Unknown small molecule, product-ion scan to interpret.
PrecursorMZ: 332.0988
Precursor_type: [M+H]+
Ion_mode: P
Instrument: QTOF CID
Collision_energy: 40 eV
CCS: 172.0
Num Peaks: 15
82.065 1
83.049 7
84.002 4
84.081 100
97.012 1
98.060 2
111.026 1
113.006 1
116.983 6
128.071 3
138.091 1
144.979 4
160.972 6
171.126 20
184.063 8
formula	C14H21NO4S2
smiles	N1(S(=O)(=O)c2sccc2C)CC(C)(C)OC2(CCOC2)C1
name	7,7-dimethyl-9-[(3-methylthiophen-2-yl)sulfonyl]-2,6-dioxa-9-azaspiro[4.5]decane
